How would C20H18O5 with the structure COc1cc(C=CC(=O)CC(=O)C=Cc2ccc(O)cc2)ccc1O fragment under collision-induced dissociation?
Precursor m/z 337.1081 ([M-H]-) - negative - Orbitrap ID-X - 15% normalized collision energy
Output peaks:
dominant (above 30% of base peak): 217.0498 [C12H9O4-]; 119.0498 [C8H7O-]; 337.1068 [C20H17O5-]; 187.0394 [C11H7O3-]
intermediate (5-30%): 173.0602 [C11H9O2-]; 149.0604 [C9H9O2-]; 143.0498 [C10H7O-]
minor (below 5%): 145.0291 [C9H5O2-]; 175.0394 [C10H7O3-]
